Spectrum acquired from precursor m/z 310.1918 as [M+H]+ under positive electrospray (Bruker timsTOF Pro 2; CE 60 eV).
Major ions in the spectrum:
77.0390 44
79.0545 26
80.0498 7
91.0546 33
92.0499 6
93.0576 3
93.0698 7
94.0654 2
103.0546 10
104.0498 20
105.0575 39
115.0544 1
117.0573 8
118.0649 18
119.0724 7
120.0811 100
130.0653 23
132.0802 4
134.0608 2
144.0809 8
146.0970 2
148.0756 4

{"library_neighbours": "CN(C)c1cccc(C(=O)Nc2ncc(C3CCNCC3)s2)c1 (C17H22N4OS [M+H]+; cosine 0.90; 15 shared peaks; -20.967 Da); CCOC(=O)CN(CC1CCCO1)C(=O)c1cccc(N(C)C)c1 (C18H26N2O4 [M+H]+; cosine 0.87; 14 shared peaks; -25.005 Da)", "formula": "C19H23N3O", "diagnostic_ions": "77.0390 = phenyl", "smiles": "c1(N(C)C)cccc(C(=O)N2CCC(c3ccncc3)CC2)c1", "name": "N,N-dimethyl-3-[4-(pyridin-4-yl)piperidine-1-carbonyl]aniline"}
